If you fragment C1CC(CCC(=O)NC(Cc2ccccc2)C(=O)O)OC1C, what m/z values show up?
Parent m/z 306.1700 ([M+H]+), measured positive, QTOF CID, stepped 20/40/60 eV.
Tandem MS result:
{"peaks": [[79.0554, 20, "C6H7+"], [81.0710, 67, "C6H9+"], [95.0865, 58, "C7H11+"], [120.0818, 48, "C8H10N+"], [123.0813, 91, "C8H11O+"], [141.0917, 100, "C8H13O2+"], [166.0872, 24, "C9H12NO2+"], [306.1705, 24, "C17H24NO4+"]]}
Collision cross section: 171.5
